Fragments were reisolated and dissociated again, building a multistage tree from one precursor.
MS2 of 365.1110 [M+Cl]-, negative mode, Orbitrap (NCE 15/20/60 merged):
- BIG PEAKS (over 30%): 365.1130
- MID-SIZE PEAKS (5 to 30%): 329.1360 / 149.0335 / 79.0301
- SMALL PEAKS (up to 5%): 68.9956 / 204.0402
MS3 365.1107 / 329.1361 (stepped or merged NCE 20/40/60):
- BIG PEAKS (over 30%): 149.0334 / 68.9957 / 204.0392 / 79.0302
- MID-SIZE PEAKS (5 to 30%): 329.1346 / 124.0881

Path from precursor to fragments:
C13H17ClF3N6O-, minus ClH gives C13H16F3N6O-
{"formula": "C13H17F3N6O", "smiles": "CCc1nn(C)cc1NC(=O)NCc1cc(C(F)(F)F)nn1C", "name": "3-(3-ethyl-1-methyl-1H-pyrazol-4-yl)-1-{[1-methyl-3-(trifluoromethyl)-1H-pyrazol-5-yl]methyl}urea"}
